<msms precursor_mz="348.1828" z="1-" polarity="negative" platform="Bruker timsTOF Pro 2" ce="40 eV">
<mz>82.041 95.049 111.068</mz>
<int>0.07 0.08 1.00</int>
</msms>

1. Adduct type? [M-H]-
2. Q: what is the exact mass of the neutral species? 349.1903
3. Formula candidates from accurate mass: C20H23N5O (-0.5 ppm), C12H27N7O3S (+1.3 ppm), C15H23F4N5 (+3.2 ppm), C19H28ClN3O (-5.8 ppm), C13H28N5O4P (+6.3 ppm); 27 CHNOPSFCl formulas within 10 ppm
4. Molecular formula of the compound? C20H23N5O
5. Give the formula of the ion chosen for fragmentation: C20H22N5O-
6. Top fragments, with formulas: 111.068 C4H7N4-, 82.041 C3H4N3-
7. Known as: 1-[bis(3-methylphenyl)methyl]-3-[(3-methyl-1H-1,2,4-triazol-5-yl)methyl]urea
8. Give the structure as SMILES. Cc1cccc(C(NC(=O)NCc2nc(C)n[nH]2)c2cccc(C)c2)c1
